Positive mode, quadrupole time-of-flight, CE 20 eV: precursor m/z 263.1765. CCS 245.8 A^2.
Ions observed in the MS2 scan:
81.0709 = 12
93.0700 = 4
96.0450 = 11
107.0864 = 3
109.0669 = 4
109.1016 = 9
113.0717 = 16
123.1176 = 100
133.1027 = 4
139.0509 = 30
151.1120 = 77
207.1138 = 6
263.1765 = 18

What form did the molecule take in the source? [M+H]+
Neutral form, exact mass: 262.1681
Ion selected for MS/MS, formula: C15H23N2O2+
Provide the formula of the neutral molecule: C15H22N2O2
Rings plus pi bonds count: 6
Any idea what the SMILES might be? CC(C)=CC1C(C(=O)NCc2cc(C)on2)C1(C)C
